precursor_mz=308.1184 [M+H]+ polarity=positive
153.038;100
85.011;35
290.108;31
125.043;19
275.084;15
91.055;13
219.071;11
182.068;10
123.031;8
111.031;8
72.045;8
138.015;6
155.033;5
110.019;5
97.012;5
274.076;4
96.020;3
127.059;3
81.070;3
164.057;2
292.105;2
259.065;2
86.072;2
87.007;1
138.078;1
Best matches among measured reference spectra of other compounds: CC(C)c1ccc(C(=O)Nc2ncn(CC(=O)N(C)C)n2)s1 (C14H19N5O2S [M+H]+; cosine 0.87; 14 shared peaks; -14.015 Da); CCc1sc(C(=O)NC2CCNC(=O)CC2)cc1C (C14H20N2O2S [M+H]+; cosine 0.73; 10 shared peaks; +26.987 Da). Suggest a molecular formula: C13H17N5O2S. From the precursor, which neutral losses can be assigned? H2O (water) to 290.108. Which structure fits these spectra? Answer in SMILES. CNC(=O)Cn1cnc(NC(=O)c2ccc(C(C)C)s2)n1. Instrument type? Bruker timsTOF Pro 2. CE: 40 eV. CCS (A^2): 176.6.
